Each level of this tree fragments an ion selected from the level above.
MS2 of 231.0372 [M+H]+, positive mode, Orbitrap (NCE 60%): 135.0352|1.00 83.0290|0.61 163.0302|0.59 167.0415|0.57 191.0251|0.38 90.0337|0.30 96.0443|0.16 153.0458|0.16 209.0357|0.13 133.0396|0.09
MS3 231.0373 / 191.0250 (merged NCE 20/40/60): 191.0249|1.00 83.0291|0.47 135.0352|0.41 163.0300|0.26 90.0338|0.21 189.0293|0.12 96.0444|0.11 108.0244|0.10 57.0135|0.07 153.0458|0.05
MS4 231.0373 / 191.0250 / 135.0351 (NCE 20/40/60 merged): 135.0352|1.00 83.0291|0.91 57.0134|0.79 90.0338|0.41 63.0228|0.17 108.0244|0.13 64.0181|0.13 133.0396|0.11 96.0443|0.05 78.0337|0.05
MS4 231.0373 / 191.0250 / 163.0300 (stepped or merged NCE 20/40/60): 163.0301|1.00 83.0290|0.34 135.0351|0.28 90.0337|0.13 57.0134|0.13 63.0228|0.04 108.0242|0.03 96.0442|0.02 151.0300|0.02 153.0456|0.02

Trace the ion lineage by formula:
C9H6F3N2O2+, minus F2H2 gives C9H4FN2O2+, minus C2O2 gives C7H4FN2+
C9H6F3N2O2+, minus F2H2 gives C9H4FN2O2+, minus CO gives C8H4FN2O+
Formula: C9H5F3N2O2
Smiles: c12ccccn1c(C(=O)O)c(C(F)(F)F)n2
